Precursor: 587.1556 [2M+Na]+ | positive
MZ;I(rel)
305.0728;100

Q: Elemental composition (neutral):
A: C16H14N2OS
Q: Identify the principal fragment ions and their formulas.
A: 305.0728 C16H14N2NaOS+
Q: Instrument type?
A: Bruker timsTOF Pro 2
Q: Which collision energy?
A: 20 eV
Q: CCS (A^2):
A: 245.6
